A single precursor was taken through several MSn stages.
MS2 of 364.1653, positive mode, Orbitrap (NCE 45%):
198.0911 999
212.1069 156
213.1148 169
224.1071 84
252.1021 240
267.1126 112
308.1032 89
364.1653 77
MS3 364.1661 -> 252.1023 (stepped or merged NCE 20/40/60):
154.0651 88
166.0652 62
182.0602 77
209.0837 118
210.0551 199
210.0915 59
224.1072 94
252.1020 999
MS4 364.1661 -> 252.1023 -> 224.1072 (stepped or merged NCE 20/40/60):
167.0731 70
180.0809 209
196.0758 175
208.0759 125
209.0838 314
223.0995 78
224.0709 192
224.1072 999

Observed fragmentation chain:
C21H22N3O3+ -(C5H8N2O)-> C16H14NO2+ -(CO)-> C15H14NO+
How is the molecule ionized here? [M+H]+
Q: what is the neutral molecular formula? C21H21N3O3
Ontology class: Organoheterocyclic compounds > Piperazinoazepines
Structure, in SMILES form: CC1(C)C=CN2C(=O)C3=CCCN3C(=O)C2CC12Nc1ccccc1C2=O
Name: Austamide
Source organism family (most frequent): Trichocomaceae
